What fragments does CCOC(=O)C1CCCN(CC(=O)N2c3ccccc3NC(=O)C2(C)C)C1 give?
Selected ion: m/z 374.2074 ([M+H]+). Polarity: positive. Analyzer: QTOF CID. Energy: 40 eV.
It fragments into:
above 30% of base peak: 170.118 [C9H16NO2+]
5-30%: 99.045 [C5H7O2+],127.076 [C7H11O2+],142.087 [C7H12NO2+]
